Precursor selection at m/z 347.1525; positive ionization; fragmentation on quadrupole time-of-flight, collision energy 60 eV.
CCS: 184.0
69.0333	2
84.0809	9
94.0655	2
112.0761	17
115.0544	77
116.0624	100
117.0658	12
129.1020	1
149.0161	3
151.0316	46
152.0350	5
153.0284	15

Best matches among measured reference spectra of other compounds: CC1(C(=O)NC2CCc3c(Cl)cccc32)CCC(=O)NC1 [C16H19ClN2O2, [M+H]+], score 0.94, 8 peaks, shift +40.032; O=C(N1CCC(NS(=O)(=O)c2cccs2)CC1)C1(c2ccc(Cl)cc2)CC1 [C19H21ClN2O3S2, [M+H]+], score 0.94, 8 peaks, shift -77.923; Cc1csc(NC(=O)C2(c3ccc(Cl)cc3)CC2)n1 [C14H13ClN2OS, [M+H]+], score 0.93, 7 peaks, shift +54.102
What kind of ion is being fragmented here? [M+H]+
What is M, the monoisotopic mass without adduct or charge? 346.1448
Possible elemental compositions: C19H23ClN2O2 (+1.2 ppm), C10H19FN10OS (+1.2 ppm), C10H27N4O5PS (+3.6 ppm), C13H28Cl2N2O4 (+7.5 ppm), C15H19ClN8 (+9.0 ppm); 69 CHNOPSFCl formulas within 10 ppm
From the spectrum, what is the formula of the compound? C19H23ClN2O2
Diagnostic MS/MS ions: 84.0809 = tetrahydropyridinium (piperidine type)
Compound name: N-(5-chloro-2,3-dihydro-1H-inden-1-yl)-1-cyclopropanecarbonylpiperidine-4-carboxamide
In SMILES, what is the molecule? O=C(NC1CCc2cc(Cl)ccc21)C1CCN(C(=O)C2CC2)CC1
